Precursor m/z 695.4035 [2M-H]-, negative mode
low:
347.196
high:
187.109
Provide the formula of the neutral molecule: C19H28N2O4. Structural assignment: O=C(O)CN(C)CC1CN(C(=O)Cc2c(C)cc(C)cc2C)CCO1. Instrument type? Bruker timsTOF Pro 2. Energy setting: 60 eV. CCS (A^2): 259.9.
